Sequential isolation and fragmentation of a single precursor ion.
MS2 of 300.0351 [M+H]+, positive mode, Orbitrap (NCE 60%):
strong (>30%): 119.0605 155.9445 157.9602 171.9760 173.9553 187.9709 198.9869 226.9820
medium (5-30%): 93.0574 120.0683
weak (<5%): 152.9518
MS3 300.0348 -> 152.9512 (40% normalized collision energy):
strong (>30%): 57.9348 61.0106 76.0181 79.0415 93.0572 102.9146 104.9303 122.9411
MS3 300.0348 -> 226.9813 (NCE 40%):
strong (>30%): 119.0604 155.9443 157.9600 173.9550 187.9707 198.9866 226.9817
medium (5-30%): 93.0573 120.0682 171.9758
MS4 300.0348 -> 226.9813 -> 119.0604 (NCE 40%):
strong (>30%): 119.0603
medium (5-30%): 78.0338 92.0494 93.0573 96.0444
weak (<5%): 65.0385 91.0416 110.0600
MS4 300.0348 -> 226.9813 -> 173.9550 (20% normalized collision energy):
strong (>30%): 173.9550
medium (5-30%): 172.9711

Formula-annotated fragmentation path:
C11H15BrN3O2+ -(C3H7NO)-> C8H8BrN2O+ -(CHBrO)-> C7H7N2+
C11H15BrN3O2+ -(C3H7NO)-> C8H8BrN2O+ -(C3H3N)-> C5H5BrNO+
Formula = C11H14BrN3O2
Smiles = CN(C)c1ncc(Br)cc1C(=O)N1CC(O)C1
